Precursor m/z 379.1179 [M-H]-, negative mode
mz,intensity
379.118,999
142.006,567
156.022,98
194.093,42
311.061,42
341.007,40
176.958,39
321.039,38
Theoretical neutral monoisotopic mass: 380.1251. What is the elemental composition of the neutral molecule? C17H21ClN4O4. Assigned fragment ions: 194.093 C9H12N3O2-; 156.022 C7H7ClNO-; 142.006 C6H5ClNO-. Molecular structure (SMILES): COc1ccc(Cl)cc1NC(=O)CN1CCC2(CC1)NC(=O)N(C)C2=O. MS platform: Orbitrap ID-X. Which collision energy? NCE 20%.
